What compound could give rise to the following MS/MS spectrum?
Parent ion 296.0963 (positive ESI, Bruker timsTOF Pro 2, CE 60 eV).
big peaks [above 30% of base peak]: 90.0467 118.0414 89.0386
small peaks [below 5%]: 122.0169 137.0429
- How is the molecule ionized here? [M+H]+
- What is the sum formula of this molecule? C14H17NO4S
- Give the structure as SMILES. CSCc1ccc(C(=O)N2CCOCC2C(=O)O)cc1
